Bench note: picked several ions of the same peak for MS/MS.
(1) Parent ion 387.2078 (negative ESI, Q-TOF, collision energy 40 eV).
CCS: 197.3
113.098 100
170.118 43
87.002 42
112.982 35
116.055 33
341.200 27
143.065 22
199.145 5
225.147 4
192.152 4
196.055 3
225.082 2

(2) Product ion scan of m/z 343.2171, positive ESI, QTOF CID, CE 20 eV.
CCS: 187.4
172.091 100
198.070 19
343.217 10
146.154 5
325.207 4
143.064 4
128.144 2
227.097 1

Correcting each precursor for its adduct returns 342.2096 from 387.2078 as [M+HCOO]-; 342.2098 from 343.2171 as [M+H]+.
Q: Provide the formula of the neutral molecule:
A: C16H30N4O2S
Q: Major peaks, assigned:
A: from the [M+HCOO]- precursor, 341.200 C16H29N4O2S-; 170.118 C9H16NO2-; 143.065 C6H11N2S-; 113.098 C7H13O-; 87.002 C2H3N2S-
Q: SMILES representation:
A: CC(C)C(O)C(C)(C)CNC(=O)NCc1nnc(C(C)(C)C)s1
